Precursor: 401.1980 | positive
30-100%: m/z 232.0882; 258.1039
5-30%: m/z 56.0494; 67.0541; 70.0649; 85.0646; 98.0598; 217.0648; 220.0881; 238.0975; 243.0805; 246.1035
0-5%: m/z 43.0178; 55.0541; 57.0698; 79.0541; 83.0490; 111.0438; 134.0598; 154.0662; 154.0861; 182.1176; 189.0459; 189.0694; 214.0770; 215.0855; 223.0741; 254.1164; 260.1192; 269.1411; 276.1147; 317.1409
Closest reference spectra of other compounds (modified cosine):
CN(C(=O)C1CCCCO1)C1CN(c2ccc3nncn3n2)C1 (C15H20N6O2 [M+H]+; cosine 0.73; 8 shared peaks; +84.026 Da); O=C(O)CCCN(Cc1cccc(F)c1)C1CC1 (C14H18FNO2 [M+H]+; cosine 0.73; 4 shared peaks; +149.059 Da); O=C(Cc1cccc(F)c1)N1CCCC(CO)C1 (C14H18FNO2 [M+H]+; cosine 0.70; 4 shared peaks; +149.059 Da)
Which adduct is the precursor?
[M+H]+
Monoisotopic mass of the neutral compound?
400.1911
Provide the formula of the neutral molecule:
C21H25FN4O3
Enter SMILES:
COc1ccc(-c2ncnc(N3CC(N(C)C(=O)C4CCCCO4)C3)c2F)cc1
MS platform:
Orbitrap ID-X
Which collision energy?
NCE 60
